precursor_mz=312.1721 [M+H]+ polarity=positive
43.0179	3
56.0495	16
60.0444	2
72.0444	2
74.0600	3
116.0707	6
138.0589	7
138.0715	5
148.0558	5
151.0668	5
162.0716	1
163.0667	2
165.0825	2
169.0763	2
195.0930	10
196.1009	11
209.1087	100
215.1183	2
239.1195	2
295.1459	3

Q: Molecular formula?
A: C15H22FN3O3
Q: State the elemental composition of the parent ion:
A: C15H23FN3O3+
Q: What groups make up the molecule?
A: amide; alcohol; primary amine; aniline nitrogen; benzene ring; morpholine; aryl fluoride
Q: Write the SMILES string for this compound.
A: CC(=O)N(CC(O)CN)c1ccc(N2CCOCC2)c(F)c1
Q: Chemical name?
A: BL6BV7F8EG
Q: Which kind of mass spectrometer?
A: Orbitrap ID-X
Q: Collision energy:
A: 60% (normalized)
